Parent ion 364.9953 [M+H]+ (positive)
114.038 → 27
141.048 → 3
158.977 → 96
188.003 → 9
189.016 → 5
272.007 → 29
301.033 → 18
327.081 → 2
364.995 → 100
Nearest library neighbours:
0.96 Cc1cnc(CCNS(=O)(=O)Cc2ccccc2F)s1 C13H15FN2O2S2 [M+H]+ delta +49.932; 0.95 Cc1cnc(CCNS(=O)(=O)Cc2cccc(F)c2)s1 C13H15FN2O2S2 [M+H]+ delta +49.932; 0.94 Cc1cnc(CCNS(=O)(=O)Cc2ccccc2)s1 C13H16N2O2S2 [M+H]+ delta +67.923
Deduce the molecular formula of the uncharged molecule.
C13H14Cl2N2O2S2
Top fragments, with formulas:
189.016 C6H9N2OS2+; 158.977 C7H5Cl2+; 114.038 C5H8NS+
Single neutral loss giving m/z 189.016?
C7H6Cl2O
Rings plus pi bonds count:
7
Detected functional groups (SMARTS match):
sulfonamide; benzene ring; thiazole; aryl chloride
Best-matching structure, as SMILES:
Cc1cnc(CCNS(=O)(=O)Cc2c(Cl)cccc2Cl)s1
Instrument:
Bruker timsTOF Pro 2
Which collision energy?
20 eV
Collision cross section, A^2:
174.4
